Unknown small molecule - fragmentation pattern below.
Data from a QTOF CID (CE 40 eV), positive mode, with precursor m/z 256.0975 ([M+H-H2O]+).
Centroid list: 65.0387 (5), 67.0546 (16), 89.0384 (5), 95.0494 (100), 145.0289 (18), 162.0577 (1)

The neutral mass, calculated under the [M+H-H2O]+ assumption, is 256.0975 + 17.0033 = 273.1008 Da.
25 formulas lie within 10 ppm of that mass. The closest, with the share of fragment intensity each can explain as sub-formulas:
C8H15N7O2S 0.0 ppm, 100%
C15H15NO4 +2.5 ppm, 99%
C10H16ClN5O2 +5.6 ppm, 99%
C9H16N5O3P +6.3 ppm, 99%
Fragment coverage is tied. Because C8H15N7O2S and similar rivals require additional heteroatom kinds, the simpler C15H15NO4 is chosen (+2.5 ppm; RDBE 9).
So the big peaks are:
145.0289 C9H5O2+, loss of C6H9NO
95.0494 C6H7O+, loss of C9H7NO2
89.0384 C7H5+, loss of C8H9NO3
67.0546 C5H7+, loss of C10H7NO3
65.0387 C5H5+, loss of C10H9NO3
Rough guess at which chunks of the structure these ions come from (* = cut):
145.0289 *C(=O)c1cc2ccccc2o1
95.0494 *C(=O)C1CCCC1*
67.0546 *C1CCCC1*
65.0387 *C1CCCC1*
Record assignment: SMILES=O=C(NC1CCCC1C(=O)O)c1cc2ccccc2o1; formula=C15H15NO4
